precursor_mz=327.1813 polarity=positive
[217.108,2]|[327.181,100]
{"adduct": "[M+H]+", "formula": "C18H22N4O2", "precursor_ion": "C18H23N4O2+", "smiles": "O=C(CC1CCCC1)N1CCC(c2nc(-c3ccncc3)no2)C1", "name": "2-CYCLOPENTYL-1-{3-[3-(PYRIDIN-4-YL)-1,2,4-OXADIAZOL-5-YL]PYRROLIDIN-1-YL}ETHAN-1-ONE", "instrument": "Orbitrap ID-X", "collision_energy": "NCE 20%"}
